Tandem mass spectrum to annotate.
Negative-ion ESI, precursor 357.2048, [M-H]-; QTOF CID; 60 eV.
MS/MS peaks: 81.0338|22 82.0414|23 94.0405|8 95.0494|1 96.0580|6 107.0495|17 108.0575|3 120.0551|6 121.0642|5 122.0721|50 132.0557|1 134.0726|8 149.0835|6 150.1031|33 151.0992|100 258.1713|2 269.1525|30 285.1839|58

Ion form [M-H]-; neutral M computed as 357.2048 + 1.0073 = 358.2121.
Mass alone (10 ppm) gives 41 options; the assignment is C18H26N6O2, error +1.0 ppm, RDBE 9.
Fragment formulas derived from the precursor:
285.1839 C15H21N6-, loss of C3H4O2
269.1525 C14H17N6-, loss of C4H8O2
151.0992 C7H11N4-, loss of C11H14N2O2
150.1031 C8H12N3-, loss of C10H13N3O2
122.0721 C6H8N3-, loss of C12H17N3O2
The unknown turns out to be 4-tert-butyl-6-[3-(4-ethyl-4H-1,2,4-triazol-3-yl)piperidin-1-yl]pyrimidine-2-carboxylic acid; its formula is C18H26N6O2 and its SMILES is CCn1cnnc1C1CCCN(c2cc(C(C)(C)C)nc(C(=O)O)n2)C1.
Stereoisomers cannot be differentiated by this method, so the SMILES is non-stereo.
